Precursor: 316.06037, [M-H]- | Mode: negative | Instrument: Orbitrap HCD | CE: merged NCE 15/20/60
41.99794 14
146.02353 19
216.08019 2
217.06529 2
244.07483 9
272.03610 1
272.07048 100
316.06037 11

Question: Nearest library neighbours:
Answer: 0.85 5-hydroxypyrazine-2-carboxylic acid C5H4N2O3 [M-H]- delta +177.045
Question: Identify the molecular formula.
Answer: C19H11NO4
Question: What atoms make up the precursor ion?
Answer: C19H10NO4-
Question: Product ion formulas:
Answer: 272.07048 C18H10NO2-, 146.02353 C8H4NO2-, 41.99794 CNO-
Question: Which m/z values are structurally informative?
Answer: 41.99794 = cyanate
Question: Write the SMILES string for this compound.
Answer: O=C(O)c1cc2ccccc2cc1N1C(=O)c2ccccc2C1=O
Question: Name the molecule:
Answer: 3-(1,3-dioxo-1,3-dihydro-2H-isoindol-2-yl)-2-naphthoic acid
